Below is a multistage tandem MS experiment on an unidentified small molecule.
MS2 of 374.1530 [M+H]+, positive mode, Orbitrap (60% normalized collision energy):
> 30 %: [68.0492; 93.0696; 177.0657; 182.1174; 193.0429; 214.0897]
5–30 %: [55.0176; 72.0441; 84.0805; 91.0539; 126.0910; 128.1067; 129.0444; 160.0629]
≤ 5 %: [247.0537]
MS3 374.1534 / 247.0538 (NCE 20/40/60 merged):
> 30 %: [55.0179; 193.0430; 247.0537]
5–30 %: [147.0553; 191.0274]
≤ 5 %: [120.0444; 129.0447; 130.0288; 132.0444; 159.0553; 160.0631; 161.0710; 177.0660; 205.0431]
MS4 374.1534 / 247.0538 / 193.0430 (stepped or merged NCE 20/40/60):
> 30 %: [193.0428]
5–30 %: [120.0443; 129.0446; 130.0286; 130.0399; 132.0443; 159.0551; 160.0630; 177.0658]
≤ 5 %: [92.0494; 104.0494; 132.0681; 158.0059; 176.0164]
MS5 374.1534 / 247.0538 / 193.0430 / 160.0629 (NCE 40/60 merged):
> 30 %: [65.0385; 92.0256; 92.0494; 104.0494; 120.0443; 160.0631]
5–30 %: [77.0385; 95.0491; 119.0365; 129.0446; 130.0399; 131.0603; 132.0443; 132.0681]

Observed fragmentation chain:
C19H24N3O3S+, minus C7H13NO gives C12H11N2O2S+, minus C3H2O gives C9H9N2OS+, minus HS gives C9H8N2O+
Q: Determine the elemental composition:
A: C19H23N3O3S
Q: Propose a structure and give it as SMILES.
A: O=C(CCSCc1nc(=O)c2ccccc2[nH]1)N1C2CCC1CC(O)C2
